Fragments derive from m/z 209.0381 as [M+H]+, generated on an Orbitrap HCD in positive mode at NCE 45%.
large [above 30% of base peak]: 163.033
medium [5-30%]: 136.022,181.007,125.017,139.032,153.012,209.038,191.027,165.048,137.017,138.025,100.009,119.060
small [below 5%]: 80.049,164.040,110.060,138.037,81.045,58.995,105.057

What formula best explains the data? C9H8N2O2S. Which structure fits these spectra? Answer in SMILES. O=C(O)c1c(C2CC2)nc2sccn12. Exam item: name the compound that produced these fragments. 6-cyclopropylimidazo[2,1-b][1,3]thiazole-5-carboxylic acid.
